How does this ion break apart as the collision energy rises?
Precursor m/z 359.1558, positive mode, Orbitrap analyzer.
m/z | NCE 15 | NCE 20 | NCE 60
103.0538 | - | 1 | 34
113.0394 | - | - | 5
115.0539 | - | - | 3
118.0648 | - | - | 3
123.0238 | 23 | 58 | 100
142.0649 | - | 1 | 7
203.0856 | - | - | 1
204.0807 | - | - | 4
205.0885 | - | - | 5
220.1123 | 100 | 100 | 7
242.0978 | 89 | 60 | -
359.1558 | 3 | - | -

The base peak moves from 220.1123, C16H14N+, at the lowest energy to 123.0238, C7H4FO+, at the highest.
Q: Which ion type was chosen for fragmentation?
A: [M+H]+
Q: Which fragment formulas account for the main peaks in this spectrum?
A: 242.0978 C15H13FNO+; 220.1123 C16H14N+; 123.0238 C7H4FO+; 103.0538 C8H7+
Q: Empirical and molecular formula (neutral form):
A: C23H19FN2O
Q: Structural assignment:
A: O=C(NCC(c1ccccc1)c1c[nH]c2ccccc12)c1ccc(F)cc1
